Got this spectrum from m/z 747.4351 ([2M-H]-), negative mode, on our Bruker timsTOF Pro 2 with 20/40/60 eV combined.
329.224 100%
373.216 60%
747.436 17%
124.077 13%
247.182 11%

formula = C21H30N2O4
smiles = O=C(N1CCN(C(=O)C2(C(=O)O)CCC2)CC1)C12CC3CC(CC(C3)C1)C2
